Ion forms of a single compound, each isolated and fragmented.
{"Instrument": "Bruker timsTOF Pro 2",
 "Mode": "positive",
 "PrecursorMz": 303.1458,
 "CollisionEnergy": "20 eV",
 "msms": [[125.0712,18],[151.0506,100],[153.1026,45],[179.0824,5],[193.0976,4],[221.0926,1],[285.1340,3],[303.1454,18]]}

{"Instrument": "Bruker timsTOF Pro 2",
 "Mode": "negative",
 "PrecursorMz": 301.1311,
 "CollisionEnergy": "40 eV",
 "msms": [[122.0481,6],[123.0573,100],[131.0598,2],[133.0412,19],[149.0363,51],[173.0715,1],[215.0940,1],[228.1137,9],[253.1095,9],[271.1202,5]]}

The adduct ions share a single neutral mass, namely 302.1385 from 303.1458 as [M+H]+; 302.1384 from 301.1311 as [M-H]-.
Formula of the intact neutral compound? C15H18N4O3. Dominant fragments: from the [M+H]+ precursor, 193.0976 C10H13N2O2+, 179.0824 C9H11N2O2+, 153.1026 C8H13N2O+, 151.0506 C7H7N2O2+, 125.0712 C6H9N2O+. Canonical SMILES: N(C(=O)C1CCOC1c1ccnn1C)c1nc(C)ccc1O.
